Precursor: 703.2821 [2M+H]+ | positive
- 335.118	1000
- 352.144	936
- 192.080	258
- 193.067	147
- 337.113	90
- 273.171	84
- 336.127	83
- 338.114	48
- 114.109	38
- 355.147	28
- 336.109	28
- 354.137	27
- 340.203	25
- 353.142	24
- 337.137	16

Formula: C15H21N5O3S
Fragments: 352.144 C15H22N5O3S+, 273.171 C15H21N4O+, 192.080 C6H14N3O2S+
Rdbe: 8
Groups: amide; tertiary amine; nitrile; sulfonamide; benzene ring; piperidine
Smiles: N#Cc1cccc(NC(=O)CCN2CCC(NS(N)(=O)=O)CC2)c1
Instrument: Bruker timsTOF Pro 2
Collision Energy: 40 eV
Ccs: 243.0
